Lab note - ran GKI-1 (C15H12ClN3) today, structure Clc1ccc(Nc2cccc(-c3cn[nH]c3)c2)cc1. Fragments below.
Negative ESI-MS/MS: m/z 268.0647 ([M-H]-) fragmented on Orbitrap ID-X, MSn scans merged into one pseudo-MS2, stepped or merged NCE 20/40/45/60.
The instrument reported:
m/z 126.0114 (I=3) C6H5ClN-, m/z 240.0578 (I=2), m/z 241.0530 (I=37), m/z 268.0637 (I=100) C15H11ClN3-
